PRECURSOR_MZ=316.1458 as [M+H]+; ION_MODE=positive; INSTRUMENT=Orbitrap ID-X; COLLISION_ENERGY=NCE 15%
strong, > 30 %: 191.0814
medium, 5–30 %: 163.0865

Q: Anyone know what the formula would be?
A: C17H18FN3O2
Q: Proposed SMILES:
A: CC(C(=O)NCc1ccccc1F)n1nc(C2CC2)ccc1=O
